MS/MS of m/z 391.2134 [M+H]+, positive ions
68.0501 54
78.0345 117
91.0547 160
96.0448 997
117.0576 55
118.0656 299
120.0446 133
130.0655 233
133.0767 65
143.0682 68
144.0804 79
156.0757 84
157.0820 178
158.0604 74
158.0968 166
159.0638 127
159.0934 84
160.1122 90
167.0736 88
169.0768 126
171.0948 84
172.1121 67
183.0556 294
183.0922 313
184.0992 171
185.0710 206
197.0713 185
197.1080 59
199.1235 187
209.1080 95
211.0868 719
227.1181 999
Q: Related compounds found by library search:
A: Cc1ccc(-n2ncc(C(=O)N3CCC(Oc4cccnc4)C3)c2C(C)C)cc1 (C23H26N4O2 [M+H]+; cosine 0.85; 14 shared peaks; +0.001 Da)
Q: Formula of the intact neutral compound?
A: C23H26N4O2
Q: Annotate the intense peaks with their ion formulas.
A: 227.1181 C14H15N2O+; 211.0868 C13H11N2O+; 185.0710 C11H9N2O+; 183.0922 C12H11N2+; 183.0556 C11H7N2O+; 130.0655 C9H8N+; 118.0656 C8H8N+; 96.0448 C5H6NO+
Q: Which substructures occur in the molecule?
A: amide, benzene ring, pyridine, pyrrolidine, pyrazole
Q: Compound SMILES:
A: Cc1ccccc1-n1ncc(C(=O)N2CCC(Oc3cccnc3)C2)c1C(C)C
Q: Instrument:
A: Bruker timsTOF Pro 2
Q: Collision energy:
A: 60 eV
Q: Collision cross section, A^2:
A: 199.0
